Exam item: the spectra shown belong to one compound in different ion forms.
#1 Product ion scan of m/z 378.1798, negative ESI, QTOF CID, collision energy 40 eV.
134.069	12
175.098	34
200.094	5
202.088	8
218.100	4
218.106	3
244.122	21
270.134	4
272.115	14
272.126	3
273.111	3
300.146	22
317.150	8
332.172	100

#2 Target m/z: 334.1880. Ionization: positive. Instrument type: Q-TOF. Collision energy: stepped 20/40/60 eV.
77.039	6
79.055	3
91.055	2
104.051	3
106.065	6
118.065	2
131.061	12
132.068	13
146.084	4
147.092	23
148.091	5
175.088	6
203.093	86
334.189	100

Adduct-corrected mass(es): 333.1816 from 378.1798 as [M+HCOO]-; 333.1807 from 334.1880 as [M+H]+.
FORMULA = C16H23N5O3
FRAGMENTS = from the [M+H]+ precursor, 203.093 C10H11N4O+; 106.065 C7H8N+; 79.055 C6H7+; 77.039 C6H5+
SMILES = COC1CCOCC1NC(=O)c1cc(-c2c(C)nn(C)c2C)n[nH]1
